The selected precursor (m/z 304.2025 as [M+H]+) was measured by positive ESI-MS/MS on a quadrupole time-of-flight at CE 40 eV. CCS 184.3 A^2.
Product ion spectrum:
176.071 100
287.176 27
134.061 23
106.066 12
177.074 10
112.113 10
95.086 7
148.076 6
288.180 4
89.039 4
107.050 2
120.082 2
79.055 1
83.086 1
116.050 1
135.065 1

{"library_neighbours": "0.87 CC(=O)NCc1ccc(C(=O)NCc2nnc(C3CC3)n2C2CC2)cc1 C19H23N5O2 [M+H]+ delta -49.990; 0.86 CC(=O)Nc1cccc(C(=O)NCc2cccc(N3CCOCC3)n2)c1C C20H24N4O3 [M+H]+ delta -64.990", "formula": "C17H25N3O2", "precursor_ion": "C17H26N3O2+", "fragments": "287.176 C17H23N2O2+; 176.071 C10H10NO2+; 134.061 C8H8NO+; 112.113 C7H14N+; 106.066 C7H8N+", "smiles": "C(C)(=O)NCc1ccc(C(=O)N2CCCC(C)C2CN)cc1"}
